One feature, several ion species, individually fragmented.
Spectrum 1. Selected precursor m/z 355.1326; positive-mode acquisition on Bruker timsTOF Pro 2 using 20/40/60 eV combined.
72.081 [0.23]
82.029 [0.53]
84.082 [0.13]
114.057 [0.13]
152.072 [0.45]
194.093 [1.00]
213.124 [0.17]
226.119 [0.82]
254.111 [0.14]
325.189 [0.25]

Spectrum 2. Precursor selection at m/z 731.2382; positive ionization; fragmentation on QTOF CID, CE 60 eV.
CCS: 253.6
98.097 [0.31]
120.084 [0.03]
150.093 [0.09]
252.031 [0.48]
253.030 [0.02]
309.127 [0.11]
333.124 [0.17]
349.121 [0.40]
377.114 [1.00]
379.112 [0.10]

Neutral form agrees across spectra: 354.1253 from 355.1326 as [M+H]+; 354.1245 from 731.2382 as [2M+Na]+.
Question: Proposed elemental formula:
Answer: C16H22N2O5S
Question: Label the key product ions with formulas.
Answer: from the [M+H]+ precursor, 84.082 C5H10N+; 82.029 C4H4NO+; 72.081 C4H10N+
Question: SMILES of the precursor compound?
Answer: CCC1(C(=O)O)CCCN1S(=O)(=O)c1ccc(C)c(NC(C)=O)c1
